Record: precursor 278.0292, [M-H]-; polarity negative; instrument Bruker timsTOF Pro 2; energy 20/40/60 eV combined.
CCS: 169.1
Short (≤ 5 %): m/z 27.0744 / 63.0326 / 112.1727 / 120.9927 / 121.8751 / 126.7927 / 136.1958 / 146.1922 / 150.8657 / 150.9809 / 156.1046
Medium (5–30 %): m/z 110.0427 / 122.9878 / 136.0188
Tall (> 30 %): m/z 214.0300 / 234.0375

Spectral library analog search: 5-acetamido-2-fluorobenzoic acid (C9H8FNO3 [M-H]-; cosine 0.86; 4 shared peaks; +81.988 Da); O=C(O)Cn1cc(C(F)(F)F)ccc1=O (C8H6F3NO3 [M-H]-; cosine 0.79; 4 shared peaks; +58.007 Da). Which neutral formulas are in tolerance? C13H10FNO3S (-0.2 ppm), C7H9F4NO6 (-0.4 ppm), C9H9F3N3O2P (-7.1 ppm), C6H15Cl2N3O5 (-8.6 ppm); 45 CHNOPSFCl formulas within 10 ppm. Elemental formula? C13H10FNO3S. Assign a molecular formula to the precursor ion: C13H9FNO3S-. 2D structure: O=C(Cc1ccsc1)Nc1ccc(F)c(C(=O)O)c1.
